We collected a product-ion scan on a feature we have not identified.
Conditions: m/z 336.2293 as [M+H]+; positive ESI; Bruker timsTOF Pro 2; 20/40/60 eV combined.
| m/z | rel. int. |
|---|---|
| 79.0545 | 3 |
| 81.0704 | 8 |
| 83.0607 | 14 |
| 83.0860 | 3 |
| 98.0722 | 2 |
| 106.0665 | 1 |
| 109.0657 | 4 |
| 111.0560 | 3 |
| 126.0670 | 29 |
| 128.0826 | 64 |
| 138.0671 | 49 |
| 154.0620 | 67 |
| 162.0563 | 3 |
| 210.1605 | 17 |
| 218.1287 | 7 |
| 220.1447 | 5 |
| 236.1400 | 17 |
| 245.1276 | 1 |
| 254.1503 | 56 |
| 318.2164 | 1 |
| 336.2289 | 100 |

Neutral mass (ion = [M+H]+): 336.2293 - 1.0073 = 335.2220 Da.
How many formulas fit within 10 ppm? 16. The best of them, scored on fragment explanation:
C16H34NO4P -1.6 ppm, 89%
C17H34ClNO3 -2.1 ppm, 73%
C18H29N3O3 +3.4 ppm, 100%
C18H29N3O3 explains m/z 83.0607 as C4H7N2+, a fragment for which C16H34NO4P has no subformula.
Preferred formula C18H29N3O3 -- +3.4 ppm, RDBE 6, strongest fragment support.
Major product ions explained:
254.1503 C12H20N3O3+, loss of C6H10
236.1400 C12H18N3O2+, loss of C6H12O
210.1605 C11H20N3O+, loss of C7H10O2
154.0620 C6H8N3O2+, loss of C12H22O
138.0671 C6H8N3O+, loss of C12H22O2
128.0826 C5H10N3O+, loss of C13H20O2
126.0670 C5H8N3O+, loss of C13H22O2
83.0607 C4H7N2+, loss of C14H23NO3
81.0704 C6H9+, loss of C12H21N3O3
Match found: C18H29N3O3 / C1CCCC(n2c(=O)c(NC(=O)C(C)(O)C3CCC3)c(C)n2C)C1
